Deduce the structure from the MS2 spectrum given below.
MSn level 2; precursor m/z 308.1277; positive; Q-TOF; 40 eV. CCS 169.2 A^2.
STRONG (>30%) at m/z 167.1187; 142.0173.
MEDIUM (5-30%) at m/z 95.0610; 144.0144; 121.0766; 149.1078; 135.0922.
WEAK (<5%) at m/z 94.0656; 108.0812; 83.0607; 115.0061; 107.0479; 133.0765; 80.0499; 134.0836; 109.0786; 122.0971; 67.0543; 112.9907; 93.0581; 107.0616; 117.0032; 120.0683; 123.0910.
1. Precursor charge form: [M+H]+
2. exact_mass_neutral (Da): 307.1200
3. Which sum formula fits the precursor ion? C14H19ClN5O+
4. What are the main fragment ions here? 167.1187 C9H15N2O+; 142.0173 C5H5ClN3+; 95.0610 C5H7N2+
5. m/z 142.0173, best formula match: C5H5ClN3+
6. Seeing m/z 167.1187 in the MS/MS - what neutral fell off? C5H4ClN3
7. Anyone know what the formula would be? C14H18ClN5O
8. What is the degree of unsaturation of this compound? 8
9. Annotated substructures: aniline nitrogen; pyrazole; pyrimidine; aryl chloride
10. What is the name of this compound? 5-chloro-N-{[(2R,3S)-2-(1-methyl-1H-pyrazol-4-yl)oxan-3-yl]methyl}pyrimidin-2-amine
11. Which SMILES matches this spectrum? Cn1cc(C2OCCCC2CNc2ncc(Cl)cn2)cn1
